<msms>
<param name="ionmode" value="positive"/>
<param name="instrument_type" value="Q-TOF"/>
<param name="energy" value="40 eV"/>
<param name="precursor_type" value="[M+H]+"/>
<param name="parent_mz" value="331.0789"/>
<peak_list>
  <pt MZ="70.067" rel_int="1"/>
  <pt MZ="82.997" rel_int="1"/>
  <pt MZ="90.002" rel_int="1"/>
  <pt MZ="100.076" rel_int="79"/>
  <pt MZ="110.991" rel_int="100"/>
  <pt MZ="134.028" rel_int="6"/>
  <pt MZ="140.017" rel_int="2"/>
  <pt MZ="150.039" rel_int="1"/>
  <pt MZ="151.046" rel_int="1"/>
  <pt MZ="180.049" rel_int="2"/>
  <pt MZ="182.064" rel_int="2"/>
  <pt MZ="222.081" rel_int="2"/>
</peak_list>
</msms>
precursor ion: C13H19N2O4S2+
formula: C13H18N2O4S2
groups: amide, sulfonamide, morpholine, thiophene
smiles: O=C(c1cccs1)N1CC(CS(=O)(=O)N2CCOCC2)C1
